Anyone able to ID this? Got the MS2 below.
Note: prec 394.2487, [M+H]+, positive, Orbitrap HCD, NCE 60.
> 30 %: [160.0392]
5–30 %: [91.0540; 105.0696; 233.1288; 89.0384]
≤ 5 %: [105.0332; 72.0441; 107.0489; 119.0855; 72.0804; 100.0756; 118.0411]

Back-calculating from [M+H]+, 394.2487 - 1.0073 yields a neutral mass of 393.2414 Da.
5 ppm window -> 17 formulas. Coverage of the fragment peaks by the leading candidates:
C24H31N3O2 -0.5 ppm, 100%
C16H33ClFN7O -1.2 ppm, 73%
C17H28FN9O +3.4 ppm, 34%
C21H32FN3O3 -3.4 ppm, 100%
C22H36NO3P -4.7 ppm, 96%
Rather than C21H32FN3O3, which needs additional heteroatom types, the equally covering C24H31N3O2 is selected (-0.5 ppm, RDBE 11).
Given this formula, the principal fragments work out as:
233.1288 C13H17N2O2+, loss of C11H15N
160.0392 C9H6NO2+, loss of C15H26N2
119.0855 C9H11+, loss of C15H21N3O2
107.0489 C7H7O+, loss of C17H25N3O
105.0332 C7H5O+, loss of C17H27N3O; benzoyl
91.0540 C7H7+, loss of C17H25N3O2; benzyl/tropylium
89.0384 C7H5+, loss of C17H27N3O2
72.0804 C4H10N+, loss of C20H22N2O2
72.0441 C3H6NO+, loss of C21H26N2O
Explained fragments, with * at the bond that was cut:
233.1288 *C(=O)NCc1ccc(C(=O)N(CC)CC)cc1
160.0392 *C(=O)NCc1ccc(C(*)=O)cc1
107.0489 *C(=O)c1ccc(*)cc1
105.0332 *C(=O)c1ccc(*)cc1
Match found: C24H31N3O2 / CCN(CC)C(=O)c1ccc(CNC(=O)N2CC(C)(C)C2c2ccccc2)cc1
